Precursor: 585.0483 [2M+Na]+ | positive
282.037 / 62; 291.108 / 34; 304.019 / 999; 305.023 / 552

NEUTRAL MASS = 281.0293
FORMULA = C11H11N3O2S2
INSTRUMENT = Bruker timsTOF Pro 2
COLLISION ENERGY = 20 eV
CCS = 219.7
